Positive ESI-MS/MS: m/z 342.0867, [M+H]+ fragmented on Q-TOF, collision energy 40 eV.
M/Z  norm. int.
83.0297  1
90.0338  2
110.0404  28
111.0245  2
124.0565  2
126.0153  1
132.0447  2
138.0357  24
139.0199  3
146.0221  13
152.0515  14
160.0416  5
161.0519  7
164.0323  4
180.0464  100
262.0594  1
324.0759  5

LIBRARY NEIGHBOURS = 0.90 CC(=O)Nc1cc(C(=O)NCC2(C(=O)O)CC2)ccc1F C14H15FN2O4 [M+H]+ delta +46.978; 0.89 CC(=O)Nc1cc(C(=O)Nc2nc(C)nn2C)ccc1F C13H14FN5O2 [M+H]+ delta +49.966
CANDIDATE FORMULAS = C15H11F4N3O2 (+2.0 ppm), C10H12ClF4N7 (+4.5 ppm), C12H20FNO5S2 (+8.0 ppm); 93 CHNOPSFCl formulas within 10 ppm
FORMULA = C15H11F4N3O2
NEUTRAL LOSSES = H2O (water) to 324.0759
SMILES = CC(=O)Nc1cc(C(=O)Nc2cccc(C(F)(F)F)n2)ccc1F
